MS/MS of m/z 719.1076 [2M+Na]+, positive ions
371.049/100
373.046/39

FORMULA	C16H11ClF2N4O
INSTRUMENT	Bruker timsTOF Pro 2
COLLISION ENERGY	20/40/60 eV combined
CCS	241.3
